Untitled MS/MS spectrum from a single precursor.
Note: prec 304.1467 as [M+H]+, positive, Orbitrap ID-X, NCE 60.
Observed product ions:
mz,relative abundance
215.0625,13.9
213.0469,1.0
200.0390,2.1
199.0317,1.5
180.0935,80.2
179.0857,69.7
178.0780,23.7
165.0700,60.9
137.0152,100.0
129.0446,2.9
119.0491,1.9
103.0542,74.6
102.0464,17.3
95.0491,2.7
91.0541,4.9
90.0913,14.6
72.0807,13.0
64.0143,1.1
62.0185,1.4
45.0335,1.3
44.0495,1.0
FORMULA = C18H22ClNO
NAME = Chlorphenoxamine
SMILES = CN(C)CCOC(C)(c1ccccc1)c1ccc(Cl)cc1
